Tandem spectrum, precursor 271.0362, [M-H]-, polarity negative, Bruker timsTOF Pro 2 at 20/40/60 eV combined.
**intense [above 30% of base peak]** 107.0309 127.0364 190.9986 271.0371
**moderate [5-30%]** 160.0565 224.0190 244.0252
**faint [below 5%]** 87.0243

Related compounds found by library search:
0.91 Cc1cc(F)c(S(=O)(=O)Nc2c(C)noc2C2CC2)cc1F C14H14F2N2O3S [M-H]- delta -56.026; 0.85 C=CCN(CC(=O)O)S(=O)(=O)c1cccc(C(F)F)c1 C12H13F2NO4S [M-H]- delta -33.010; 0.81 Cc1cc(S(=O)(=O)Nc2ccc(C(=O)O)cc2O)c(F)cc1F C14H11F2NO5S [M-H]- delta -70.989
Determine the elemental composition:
C11H10F2N2O2S
Product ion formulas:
244.0252 C10H8F2NO2S-, 224.0190 C10H7FNO2S-, 190.9986 C7H5F2O2S-, 127.0364 C7H5F2-, 87.0243 C7H3-
Any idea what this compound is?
N-(1-cyanocyclopropyl)-2,4-difluoro-5-methylbenzene-1-sulfonamide
Annotated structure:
Cc1cc(S(=O)(=O)NC2(C#N)CC2)c(F)cc1F
